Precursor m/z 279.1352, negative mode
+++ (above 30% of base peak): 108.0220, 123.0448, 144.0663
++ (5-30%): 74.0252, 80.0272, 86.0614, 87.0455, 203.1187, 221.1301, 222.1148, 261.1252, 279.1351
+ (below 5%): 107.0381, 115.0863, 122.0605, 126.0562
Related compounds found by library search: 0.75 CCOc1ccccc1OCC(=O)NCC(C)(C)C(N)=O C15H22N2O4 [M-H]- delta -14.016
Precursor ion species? [M-H]-
What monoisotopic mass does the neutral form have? 280.1423
Candidate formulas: C14H20N2O4 (+0.6 ppm), C12H25O5P (-5.3 ppm), C15H21FN2S (+5.5 ppm), C14H20F4O (-9.1 ppm), C12H19F3N2O2 (+9.3 ppm); 18 CHNOPSFCl formulas within 10 ppm
So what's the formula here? C14H20N2O4
Assign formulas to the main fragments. 144.0663 C6H10NO3-, 123.0448 C7H7O2-, 108.0220 C6H4O2-
Predicted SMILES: COc1cccc(OCC(=O)NCC(C)(C)C(N)=O)c1
Instrument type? Bruker timsTOF Pro 2
CE: 20/40/60 eV combined
Collision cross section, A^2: 166.9
